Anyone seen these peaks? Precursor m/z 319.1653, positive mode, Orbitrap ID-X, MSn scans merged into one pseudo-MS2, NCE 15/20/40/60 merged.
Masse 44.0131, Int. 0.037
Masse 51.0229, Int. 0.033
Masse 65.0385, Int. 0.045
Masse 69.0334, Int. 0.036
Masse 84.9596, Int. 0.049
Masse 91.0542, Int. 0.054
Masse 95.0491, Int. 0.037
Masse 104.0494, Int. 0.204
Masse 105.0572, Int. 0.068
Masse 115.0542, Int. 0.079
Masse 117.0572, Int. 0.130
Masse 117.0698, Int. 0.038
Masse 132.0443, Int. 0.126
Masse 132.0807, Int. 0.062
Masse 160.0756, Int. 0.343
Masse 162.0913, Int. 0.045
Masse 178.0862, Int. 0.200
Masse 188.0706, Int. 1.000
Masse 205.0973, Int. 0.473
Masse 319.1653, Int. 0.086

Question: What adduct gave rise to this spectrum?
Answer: [M+H]+
Question: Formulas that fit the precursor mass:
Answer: C8H24FN6O4P (-0.1 ppm), C17H22N2O4 (+0.2 ppm), C14H26ClF3O2 (+2.1 ppm), C20H21F3 (-4.8 ppm); 18 CHNOPSFCl formulas within 5 ppm
Question: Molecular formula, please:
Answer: C17H22N2O4
Question: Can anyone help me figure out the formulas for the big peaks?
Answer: 205.0973 C11H13N2O2+, 188.0706 C11H10NO2+, 178.0862 C10H12NO2+, 160.0756 C10H10NO+, 132.0443 C8H6NO+, 117.0572 C8H7N+, 115.0542 C9H7+, 104.0494 C7H6N+
Question: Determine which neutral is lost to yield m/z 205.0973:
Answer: C6H10O2
Question: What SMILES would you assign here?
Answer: O=C(NC1(CO)CCOCC1)c1cccc(N2CCCC2=O)c1
